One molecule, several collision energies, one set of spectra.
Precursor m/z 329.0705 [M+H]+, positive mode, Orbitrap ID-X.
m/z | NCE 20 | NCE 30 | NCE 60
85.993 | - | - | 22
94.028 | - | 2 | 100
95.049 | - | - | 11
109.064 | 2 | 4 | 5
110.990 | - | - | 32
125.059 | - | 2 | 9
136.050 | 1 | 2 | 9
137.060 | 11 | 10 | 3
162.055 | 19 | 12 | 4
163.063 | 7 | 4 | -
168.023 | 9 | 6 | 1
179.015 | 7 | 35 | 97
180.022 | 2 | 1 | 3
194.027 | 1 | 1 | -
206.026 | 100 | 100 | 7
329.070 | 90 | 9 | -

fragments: 137.060 C8H9O2+; 95.049 C6H7O+
formula: C15H12N4O3S
smiles: COc1cccc(OCc2nn3c(-c4ccco4)nnc3s2)c1
